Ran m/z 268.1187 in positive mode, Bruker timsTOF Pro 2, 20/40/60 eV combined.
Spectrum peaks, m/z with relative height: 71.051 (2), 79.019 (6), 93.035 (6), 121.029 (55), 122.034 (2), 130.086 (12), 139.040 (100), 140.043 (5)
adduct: [M+H]+
formula: C13H17NO5
smiles: Cc1oc(CN(C)C(=O)C2CCCO2)cc1C(=O)O
name: 2-methyl-5-{[N-methyl-1-(oxolan-2-yl)formamido]methyl}furan-3-carboxylic acid
